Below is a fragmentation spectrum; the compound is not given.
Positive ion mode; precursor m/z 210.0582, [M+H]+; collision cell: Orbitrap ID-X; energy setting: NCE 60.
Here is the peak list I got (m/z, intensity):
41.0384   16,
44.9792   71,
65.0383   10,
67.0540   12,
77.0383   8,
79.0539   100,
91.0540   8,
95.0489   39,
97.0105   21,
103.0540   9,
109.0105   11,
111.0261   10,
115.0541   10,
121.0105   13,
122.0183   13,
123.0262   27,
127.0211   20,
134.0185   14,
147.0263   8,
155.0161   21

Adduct [M+H]+ -> M = 210.0582 - 1.0073 = 209.0509 Da
My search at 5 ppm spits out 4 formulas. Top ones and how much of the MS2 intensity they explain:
C10H11NO2S -0.6 ppm, 100%
C8H5F2N5 -1.8 ppm, 41%
C5H12ClN5S +3.5 ppm, 30%
C7H9F2NO4 +4.6 ppm, 40%
m/z 97.0105 is explained by C10H11NO2S as C5H5S+; no subformula of C8H5F2N5 matches it.
Taking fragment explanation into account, C10H11NO2S ranks highest (-0.6 ppm; RDBE 6).
Main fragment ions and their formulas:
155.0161 C7H7O2S+, loss of C3H5N
134.0185 C8H6S+, loss of C2H6NO2
127.0211 C6H7OS+, loss of C4H5NO
97.0105 C5H5S+, loss of C5H7NO2
41.0384 C3H5+, loss of C7H7NO2S
Cleavage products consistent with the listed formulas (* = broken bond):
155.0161 *Cc1cc(C(=O)O)sc1C*
Our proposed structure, O=C(O)c1cc2c(s1)CN(C1CC1)C2, matches the formula C10H11NO2S.
